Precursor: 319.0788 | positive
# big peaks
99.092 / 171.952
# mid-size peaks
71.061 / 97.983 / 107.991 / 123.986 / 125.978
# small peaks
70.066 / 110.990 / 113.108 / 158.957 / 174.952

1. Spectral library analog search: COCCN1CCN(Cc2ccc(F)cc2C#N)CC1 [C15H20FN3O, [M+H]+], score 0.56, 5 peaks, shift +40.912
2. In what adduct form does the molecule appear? [M+H]+
3. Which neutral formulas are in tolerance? C12H18N2O4S2 (+2.3 ppm), C8H14F3N4O4P (+3.3 ppm), C13H19O5PS (+7.7 ppm); 81 CHNOPSFCl formulas within 10 ppm
4. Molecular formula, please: C12H18N2O4S2
5. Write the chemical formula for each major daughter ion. 171.952 C5H2NO2S2+, 125.978 C5H2O2S+, 99.092 C5H11N2+, 97.983 C4H2OS+, 70.066 C4H8N+
6. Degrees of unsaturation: 5
7. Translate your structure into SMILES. COC(=O)c1sccc1S(=O)(=O)N1CCNC(C)C1C
8. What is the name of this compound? methyl 3-[(2,3-dimethylpiperazin-1-yl)sulfonyl]thiophene-2-carboxylate
9. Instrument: Bruker timsTOF Pro 2
10. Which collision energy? 60 eV
11. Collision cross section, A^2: 168.9
